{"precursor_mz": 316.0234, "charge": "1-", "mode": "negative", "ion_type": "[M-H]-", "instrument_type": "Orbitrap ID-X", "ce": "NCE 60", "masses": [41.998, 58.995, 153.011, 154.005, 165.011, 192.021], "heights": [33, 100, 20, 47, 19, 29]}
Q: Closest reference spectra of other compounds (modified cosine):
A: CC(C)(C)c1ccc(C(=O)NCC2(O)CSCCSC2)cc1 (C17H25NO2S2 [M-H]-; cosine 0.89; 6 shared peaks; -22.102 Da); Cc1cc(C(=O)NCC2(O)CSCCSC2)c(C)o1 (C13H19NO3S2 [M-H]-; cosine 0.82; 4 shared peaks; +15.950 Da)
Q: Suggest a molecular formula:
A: C13H16ClNO2S2
Q: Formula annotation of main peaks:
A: 192.021 C10H7ClNO-; 165.011 C9H6ClO-; 153.011 C8H6ClO-; 58.995 C2H3S-; 41.998 CNO-
Q: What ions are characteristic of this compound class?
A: 41.998 = cyanate
Q: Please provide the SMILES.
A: O=C(NCC1(O)CSCCSC1)c1cccc(Cl)c1
